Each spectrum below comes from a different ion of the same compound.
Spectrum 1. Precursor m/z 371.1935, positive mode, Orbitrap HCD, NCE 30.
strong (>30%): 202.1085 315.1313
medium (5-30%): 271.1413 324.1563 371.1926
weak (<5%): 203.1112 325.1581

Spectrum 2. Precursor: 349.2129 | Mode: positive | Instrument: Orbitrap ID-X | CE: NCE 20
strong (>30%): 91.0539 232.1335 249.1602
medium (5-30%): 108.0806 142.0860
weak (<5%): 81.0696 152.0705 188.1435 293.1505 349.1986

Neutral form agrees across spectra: 348.2043 from 371.1935 as [M+Na]+; 348.2056 from 349.2129 as [M+H]+.
Question: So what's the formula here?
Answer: C19H28N2O4
Question: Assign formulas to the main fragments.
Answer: from the [M+H]+ precursor, 249.1602 C14H21N2O2+, 232.1335 C14H18NO2+, 142.0860 C7H12NO2+, 108.0806 C7H10N+, 91.0539 C7H7+
Question: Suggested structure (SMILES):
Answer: CC(C)(C)OC(=O)NC1CCCC(NC(=O)OCc2ccccc2)C1
